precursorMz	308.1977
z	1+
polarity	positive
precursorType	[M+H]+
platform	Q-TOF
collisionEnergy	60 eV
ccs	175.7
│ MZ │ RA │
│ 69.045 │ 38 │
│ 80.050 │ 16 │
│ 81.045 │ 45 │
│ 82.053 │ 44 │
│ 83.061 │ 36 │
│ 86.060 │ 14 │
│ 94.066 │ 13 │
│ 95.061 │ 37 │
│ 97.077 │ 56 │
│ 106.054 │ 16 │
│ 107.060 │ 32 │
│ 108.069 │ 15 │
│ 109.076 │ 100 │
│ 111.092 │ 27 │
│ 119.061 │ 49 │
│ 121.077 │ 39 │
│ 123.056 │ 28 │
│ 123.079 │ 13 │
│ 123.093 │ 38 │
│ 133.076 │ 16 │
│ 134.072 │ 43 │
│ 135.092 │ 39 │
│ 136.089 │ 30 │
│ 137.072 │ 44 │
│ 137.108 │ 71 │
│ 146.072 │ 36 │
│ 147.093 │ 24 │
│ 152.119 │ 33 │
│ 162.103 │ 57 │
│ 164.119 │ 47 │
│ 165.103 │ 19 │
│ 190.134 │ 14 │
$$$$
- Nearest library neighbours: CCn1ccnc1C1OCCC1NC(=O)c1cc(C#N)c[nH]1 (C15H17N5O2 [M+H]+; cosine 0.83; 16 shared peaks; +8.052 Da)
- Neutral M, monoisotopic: 307.1896
- Candidate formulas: C14H30NO4P (-2.7 ppm), C16H25N3O3 (+2.7 ppm), C10H26N7O2P (+6.1 ppm), C11H23F2N7O (-9.1 ppm); 14 CHNOPSFCl formulas within 10 ppm
- What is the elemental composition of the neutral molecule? C16H25N3O3
- functional_groups: amide, imidazole
- Identify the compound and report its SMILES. CCn1ccnc1C1OCCC1NC(=O)C(C)OCC1CC1
